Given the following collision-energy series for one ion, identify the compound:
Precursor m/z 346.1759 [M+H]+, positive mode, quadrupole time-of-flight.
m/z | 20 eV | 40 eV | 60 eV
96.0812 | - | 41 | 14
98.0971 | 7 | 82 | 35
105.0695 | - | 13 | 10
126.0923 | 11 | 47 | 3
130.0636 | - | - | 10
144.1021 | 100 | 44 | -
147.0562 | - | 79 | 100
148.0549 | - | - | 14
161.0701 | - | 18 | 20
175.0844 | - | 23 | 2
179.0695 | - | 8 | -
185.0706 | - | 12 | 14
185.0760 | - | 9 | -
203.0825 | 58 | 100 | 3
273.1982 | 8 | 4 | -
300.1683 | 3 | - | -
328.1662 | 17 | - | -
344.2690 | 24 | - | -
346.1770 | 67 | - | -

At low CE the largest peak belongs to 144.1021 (C7H14NO2+); by high CE, 147.0562 (C8H7N2O+) is largest.
1. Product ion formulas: 328.1662 C18H22N3O3+; 203.0825 C11H11N2O2+; 185.0706 C11H9N2O+; 161.0701 C9H9N2O+; 147.0562 C8H7N2O+; 144.1021 C7H14NO2+; 126.0923 C7H12NO+; 98.0971 C6H12N+
2. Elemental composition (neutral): C18H23N3O4
3. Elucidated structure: c1c(CCCC(=O)N2CC(C)CC(C(=O)O)C2)ccc2[nH]c(=O)[nH]c12
